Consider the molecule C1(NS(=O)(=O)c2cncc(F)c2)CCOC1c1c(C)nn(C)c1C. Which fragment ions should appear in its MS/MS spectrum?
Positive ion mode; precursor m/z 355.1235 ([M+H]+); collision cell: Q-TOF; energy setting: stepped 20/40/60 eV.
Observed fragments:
[82.0662  2 | 84.0451  21 | 96.0253  6 | 111.0923  67 | 123.0923  4 | 137.1080  4 | 139.0871  22 | 245.0397  4 | 355.1244  100]
CCS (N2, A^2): 178.8
